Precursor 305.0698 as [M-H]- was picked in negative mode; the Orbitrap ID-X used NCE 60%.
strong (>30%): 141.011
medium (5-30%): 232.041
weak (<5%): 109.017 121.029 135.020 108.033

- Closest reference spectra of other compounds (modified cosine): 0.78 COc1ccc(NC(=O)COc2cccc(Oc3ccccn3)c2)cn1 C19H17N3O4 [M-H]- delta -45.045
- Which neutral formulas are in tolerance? C15H15ClN2O3 (-0.1 ppm), C11H13F3N4OS (+2.8 ppm), C10H15ClF4N2O2 (+4.1 ppm); 31 CHNOPSFCl formulas within 5 ppm
- Based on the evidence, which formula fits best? C15H15ClN2O3
- Identify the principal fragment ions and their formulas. 141.011 C7H6ClO-
- Annotated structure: COc1ccc(NC(=O)COc2ccc(Cl)cc2C)cn1
